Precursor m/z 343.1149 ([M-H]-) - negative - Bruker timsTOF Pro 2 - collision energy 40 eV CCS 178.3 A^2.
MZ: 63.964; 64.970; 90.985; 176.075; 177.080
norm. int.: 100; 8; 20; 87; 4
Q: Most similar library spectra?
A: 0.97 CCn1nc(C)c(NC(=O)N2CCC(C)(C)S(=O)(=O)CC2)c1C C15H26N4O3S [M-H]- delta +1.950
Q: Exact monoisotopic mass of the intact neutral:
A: 344.1228
Q: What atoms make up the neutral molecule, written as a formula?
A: C15H24N2O3S2
Q: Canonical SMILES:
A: CC(Cc1cccs1)NC(=O)N1CCC(C)(C)S(=O)(=O)CC1
Q: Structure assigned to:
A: 7,7-dimethyl-1,1-dioxo-N-[1-(thiophen-2-yl)propan-2-yl]-1lambda6,4-thiazepane-4-carboxamide
